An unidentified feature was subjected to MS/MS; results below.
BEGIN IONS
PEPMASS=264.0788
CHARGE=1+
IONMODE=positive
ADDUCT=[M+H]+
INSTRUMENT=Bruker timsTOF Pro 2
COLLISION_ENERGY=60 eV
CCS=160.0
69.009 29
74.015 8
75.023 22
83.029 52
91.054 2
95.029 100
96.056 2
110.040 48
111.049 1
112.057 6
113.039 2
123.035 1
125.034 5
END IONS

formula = C12H10FN3O3
groups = amide; benzene ring; aryl fluoride
smiles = Cc1conc1NC(=O)C(=O)Nc1cccc(F)c1
